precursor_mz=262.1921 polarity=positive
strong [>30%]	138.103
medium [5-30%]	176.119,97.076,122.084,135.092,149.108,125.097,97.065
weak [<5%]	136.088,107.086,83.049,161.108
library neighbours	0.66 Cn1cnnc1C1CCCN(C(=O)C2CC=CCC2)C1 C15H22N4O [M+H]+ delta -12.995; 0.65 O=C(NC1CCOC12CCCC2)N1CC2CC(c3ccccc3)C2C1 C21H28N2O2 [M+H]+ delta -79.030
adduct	[M+H]+
formula	C15H23N3O
fragments	176.119 C10H14N3+, 138.103 C7H12N3+, 136.088 C7H10N3+, 135.092 C8H11N2+, 125.097 C8H13O+, 107.086 C8H11+, 97.065 C6H9O+, 83.049 C5H7O+
rdbe	6
smiles	Cc1nc(C)cc(N(C)C2C3CCOC3C2(C)C)n1
instrument	Bruker timsTOF Pro 2
collision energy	40 eV
ccs	163.8
